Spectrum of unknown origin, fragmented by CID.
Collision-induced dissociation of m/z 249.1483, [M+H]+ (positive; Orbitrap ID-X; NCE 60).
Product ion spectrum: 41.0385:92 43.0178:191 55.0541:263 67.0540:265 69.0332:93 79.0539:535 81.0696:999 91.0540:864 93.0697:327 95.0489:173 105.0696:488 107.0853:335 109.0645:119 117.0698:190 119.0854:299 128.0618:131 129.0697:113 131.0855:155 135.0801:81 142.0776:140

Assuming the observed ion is [M+H]+, M is 249.1483 - 1.0073 = 248.1410 Da.
Mass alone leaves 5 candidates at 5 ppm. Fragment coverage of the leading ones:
C13H22F2S 0.0 ppm, 48%
C15H20O3 -0.9 ppm, 100%
C10H21ClN4O +2.6 ppm, 33%
C9H21N4O2P +3.3 ppm, 67%
C8H20N6OS -3.7 ppm, 58%
Top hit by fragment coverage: C15H20O3 [-0.9 ppm, RDBE 6]
Consistent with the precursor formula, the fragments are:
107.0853 C8H11+, loss of C7H10O3
105.0696 C8H9+, loss of C7H12O3
91.0540 C7H7+, loss of C8H14O3
81.0696 C6H9+, loss of C9H12O3
79.0539 C6H7+, loss of C9H14O3
Name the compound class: Sesquiterpenoids
Best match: Rupestonic acid (C15H20O3), SMILES C=C(C(=O)O)C1CCC(C)C2CC(=O)C(C)=C2C1
